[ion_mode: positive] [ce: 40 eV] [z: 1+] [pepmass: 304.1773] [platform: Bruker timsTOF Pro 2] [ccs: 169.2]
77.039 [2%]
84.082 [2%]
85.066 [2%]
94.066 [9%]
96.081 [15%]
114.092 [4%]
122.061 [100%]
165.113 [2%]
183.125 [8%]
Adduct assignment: [M+H]+. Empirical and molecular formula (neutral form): C15H21N5O2. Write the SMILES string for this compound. Cc1cc(C)c(C(=O)N2CCCC(O)(Cn3ccnn3)C2)[nH]1.
